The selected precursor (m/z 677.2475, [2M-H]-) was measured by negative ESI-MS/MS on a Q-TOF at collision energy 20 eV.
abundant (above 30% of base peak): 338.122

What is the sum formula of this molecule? C17H19F2NO4
